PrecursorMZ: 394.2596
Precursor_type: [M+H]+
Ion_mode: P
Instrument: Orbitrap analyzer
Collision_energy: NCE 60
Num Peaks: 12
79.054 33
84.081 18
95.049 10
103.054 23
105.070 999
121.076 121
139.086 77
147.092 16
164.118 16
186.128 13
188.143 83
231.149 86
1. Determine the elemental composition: C23H31N5O
2. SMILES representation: O=C(NC1CCN(CCc2ccccc2)CC1)N1CCN(c2ccccn2)CC1
